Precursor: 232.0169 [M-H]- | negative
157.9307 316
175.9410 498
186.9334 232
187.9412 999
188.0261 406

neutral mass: 233.0244
formula: C12H8ClNO2
groups: carboxylic acid; benzene ring; pyridine; aryl chloride
smiles: O=C(O)c1cc(-c2ccccn2)ccc1Cl
instrument: Orbitrap ID-X
collision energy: 15% (normalized)
